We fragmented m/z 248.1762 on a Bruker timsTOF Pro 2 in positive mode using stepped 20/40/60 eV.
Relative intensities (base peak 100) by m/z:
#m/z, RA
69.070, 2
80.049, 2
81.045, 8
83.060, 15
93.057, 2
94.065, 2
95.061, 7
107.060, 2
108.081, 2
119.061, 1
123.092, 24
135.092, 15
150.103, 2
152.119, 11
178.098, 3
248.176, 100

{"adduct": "[M+H]+", "precursor_ion": "C14H22N3O+", "formula": "C14H21N3O", "smiles": "CC(C(=O)N1Cc2cn[nH]c2C(C)(C)C1)C1CC1"}
